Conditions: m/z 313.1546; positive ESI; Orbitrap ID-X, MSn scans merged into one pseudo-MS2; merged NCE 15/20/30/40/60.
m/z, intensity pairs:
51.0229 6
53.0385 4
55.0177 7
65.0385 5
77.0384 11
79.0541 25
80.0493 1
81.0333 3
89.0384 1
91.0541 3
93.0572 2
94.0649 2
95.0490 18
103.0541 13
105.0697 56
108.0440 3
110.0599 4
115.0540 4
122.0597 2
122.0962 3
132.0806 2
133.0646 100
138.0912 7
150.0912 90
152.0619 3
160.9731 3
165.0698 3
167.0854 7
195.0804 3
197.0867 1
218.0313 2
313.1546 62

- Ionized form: [M+H-H2O]+
- Candidate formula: C18H22N2O4
- Determine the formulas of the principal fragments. 150.0912 C9H12NO+; 133.0646 C9H9O+; 105.0697 C8H9+; 103.0541 C8H7+; 95.0490 C6H7O+; 79.0541 C6H7+; 77.0384 C6H5+; 55.0177 C3H3O+
- In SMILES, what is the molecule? CCOc1ccc(NC(=O)NCC2(O)CCCc3occc32)cc1
